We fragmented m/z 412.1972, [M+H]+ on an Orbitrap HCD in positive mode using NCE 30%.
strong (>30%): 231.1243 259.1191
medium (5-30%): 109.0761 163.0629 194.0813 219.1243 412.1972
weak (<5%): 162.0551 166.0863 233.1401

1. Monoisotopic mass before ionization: 411.1907
2. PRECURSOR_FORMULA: C21H26N5O4+
3. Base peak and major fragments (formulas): 259.1191 C13H15N4O2+; 233.1401 C12H17N4O+; 231.1243 C12H15N4O+; 219.1243 C11H15N4O+; 194.0813 C10H12NO3+; 163.0629 C9H9NO2+; 109.0761 C6H9N2+
4. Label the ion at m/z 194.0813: C10H12NO3+
5. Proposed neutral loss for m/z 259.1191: C8H11NO2
6. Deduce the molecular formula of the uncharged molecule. C21H25N5O4
7. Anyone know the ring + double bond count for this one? 12
8. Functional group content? amide; methoxy; benzene ring; pyrazole; pyrimidine
9. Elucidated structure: COc1ccc(NC(=O)Cn2c(-n3nc(C)cc3C)nc(C)c(C)c2=O)c(OC)c1
